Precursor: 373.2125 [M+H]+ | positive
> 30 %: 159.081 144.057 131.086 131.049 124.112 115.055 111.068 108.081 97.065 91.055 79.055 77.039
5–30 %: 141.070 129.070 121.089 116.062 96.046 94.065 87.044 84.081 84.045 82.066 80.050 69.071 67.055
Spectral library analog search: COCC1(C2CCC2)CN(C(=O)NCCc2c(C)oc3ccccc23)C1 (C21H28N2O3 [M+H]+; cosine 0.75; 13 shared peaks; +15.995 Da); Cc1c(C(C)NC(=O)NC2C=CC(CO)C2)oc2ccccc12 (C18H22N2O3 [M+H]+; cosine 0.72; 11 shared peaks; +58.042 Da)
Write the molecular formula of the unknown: C21H28N2O4
Major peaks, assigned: 159.081 C11H11O+, 131.086 C10H11+, 131.049 C9H7O+, 124.112 C8H14N+, 111.068 C6H9NO+, 97.065 C6H9O+, 91.055 C7H7+, 79.055 C6H7+
Fingerprint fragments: 77.039 = phenyl
Identify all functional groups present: urea, benzene ring, morpholine, furan
Canonical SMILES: o1c(C)c(CCNC(=O)N2CC(C)OC3(CCOCC3)C2)c2ccccc12
Which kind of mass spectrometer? Bruker timsTOF Pro 2
Energy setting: 60 eV
Collision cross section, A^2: 187.3
